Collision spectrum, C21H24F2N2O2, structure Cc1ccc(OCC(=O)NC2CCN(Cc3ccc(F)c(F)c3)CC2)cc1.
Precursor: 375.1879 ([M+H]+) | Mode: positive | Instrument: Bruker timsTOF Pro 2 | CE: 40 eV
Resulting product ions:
82.0664=0.04[C5H8N+] 127.0362=1.00[C7H5F2+] 210.1094=0.31[C12H14F2N+]
